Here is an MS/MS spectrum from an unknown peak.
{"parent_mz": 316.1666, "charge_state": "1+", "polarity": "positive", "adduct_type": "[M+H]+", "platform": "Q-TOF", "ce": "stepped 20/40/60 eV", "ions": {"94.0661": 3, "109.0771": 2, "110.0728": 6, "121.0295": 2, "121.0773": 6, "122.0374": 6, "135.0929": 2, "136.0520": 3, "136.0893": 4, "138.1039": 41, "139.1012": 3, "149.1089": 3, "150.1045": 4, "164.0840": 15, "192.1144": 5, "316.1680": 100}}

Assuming [M+H]+, subtracting the adduct gives 316.1666 - 1.0073 = 315.1593 Da for the neutral.
Within 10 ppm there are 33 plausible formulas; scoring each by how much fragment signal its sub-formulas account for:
C14H22FN3O4 -0.4 ppm, 100%
C10H21N9OS +1.1 ppm, 100%
C17H21N3O3 +3.3 ppm, 100%
Rather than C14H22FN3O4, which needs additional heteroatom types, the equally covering C17H21N3O3 is selected (+3.3 ppm, RDBE 9).
Major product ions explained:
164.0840 C8H10N3O+, loss of C9H12O2
138.1039 C7H12N3+, loss of C10H10O3
122.0374 C5H4N3O+, loss of C12H18O2
121.0773 C7H9N2+, loss of C10H13NO3
110.0728 C5H8N3+, loss of C12H14O3
Substructure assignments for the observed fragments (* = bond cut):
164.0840 *C(=O)Nc1c2c(nn1C)CCC2
138.1039 *Nc1c2c(nn1C)CCC2
121.0773 *c1c2c(nn1C)CCC2
Identified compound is 3-(2-methoxyphenoxy)-N-{2-methyl-2H,4H,5H,6H-cyclopenta[c]pyrazol-3-yl}propanamide; C17H21N3O3; COc1ccccc1OCCC(=O)Nc1c2c(nn1C)CCC2
